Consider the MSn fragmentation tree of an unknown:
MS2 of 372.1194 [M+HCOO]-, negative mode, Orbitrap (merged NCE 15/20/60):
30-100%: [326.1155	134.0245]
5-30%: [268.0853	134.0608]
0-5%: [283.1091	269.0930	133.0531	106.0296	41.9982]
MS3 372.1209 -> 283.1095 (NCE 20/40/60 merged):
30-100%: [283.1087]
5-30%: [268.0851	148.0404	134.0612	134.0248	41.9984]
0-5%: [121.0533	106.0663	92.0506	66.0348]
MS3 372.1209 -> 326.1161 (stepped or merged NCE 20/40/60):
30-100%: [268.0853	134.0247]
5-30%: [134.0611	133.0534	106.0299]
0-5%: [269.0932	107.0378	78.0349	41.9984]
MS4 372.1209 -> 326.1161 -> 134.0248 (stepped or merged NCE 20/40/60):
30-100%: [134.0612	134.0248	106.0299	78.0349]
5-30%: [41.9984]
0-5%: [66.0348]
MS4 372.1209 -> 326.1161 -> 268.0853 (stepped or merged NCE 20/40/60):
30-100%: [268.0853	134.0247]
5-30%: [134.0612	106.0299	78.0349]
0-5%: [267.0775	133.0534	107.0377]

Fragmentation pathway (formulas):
C18H18N3O6- -(C2H3NO3)-> C16H15N2O3-
C18H18N3O6- -(CH2O2)-> C17H16N3O4- -(C10H12N2O2)-> C7H4NO2-
C18H18N3O6- -(CH2O2)-> C17H16N3O4- -(C2H4NO)-> C15H12N2O3-
FORMULA	C17H17N3O4
SMILES	NC(=O)COc1ccc(NC(=O)c2cc(C3CC3)[nH]c(=O)c2)cc1
